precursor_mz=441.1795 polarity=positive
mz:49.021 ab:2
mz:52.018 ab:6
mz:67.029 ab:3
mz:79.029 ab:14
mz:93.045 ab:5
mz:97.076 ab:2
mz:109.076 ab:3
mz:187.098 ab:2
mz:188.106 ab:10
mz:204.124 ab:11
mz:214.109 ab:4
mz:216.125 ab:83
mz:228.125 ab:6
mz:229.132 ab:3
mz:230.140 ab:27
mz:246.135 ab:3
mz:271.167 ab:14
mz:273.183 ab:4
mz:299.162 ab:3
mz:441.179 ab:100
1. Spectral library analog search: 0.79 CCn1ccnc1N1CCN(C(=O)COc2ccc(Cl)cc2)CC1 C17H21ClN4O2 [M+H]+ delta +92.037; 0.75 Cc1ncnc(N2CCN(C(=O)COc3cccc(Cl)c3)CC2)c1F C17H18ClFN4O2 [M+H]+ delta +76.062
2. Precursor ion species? [M+H]+
3. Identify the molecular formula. C22H25ClN6O2
4. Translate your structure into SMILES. Cc1cc(C)n(-c2cc(N3CCN(C(=O)COc4ccc(Cl)cc4)CC3)nc(C)n2)n1
5. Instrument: Orbitrap ID-X, MSn scans merged into one pseudo-MS2
6. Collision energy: merged NCE 20/40/45/60
